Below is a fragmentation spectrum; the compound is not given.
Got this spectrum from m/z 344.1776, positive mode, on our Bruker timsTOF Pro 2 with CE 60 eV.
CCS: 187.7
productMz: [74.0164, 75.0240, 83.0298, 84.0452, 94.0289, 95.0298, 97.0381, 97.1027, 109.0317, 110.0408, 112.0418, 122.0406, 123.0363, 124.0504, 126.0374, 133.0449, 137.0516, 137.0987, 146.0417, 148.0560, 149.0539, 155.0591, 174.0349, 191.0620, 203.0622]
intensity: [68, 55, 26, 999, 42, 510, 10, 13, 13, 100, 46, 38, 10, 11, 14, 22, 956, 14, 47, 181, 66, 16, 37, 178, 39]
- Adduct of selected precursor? [M+NH4]+
- What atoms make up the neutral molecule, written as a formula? C16H20F2N2O3
- What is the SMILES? O=C(CCc1cc(F)ccc1F)NCCC(=O)N1CCOCC1
